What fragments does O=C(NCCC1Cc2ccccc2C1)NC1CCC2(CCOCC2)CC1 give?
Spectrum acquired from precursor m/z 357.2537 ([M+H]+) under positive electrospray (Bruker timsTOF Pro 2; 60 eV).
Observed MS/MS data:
77.039  9, 79.055  10, 81.071  8, 91.055  43, 93.071  9, 103.055  6, 105.071  23, 107.086  6, 109.102  8, 115.055  24, 117.071  100, 128.063  7, 129.070  8, 130.078  25, 143.086  13, 145.102  68
